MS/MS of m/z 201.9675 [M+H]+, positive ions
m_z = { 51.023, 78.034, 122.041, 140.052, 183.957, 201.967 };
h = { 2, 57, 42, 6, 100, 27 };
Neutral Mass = 200.9597
Formula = C5H5BBrNO2
Fragments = 183.957 C5H4BBrNO+; 122.041 C5H5BNO2+; 78.034 C5H4N+
Rdbe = 4
Class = Halopyridines
Groups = pyridine; aryl bromide
Smiles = OB(O)c1ccc(Br)nc1
Instrument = Orbitrap ID-X
Collision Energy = NCE 45
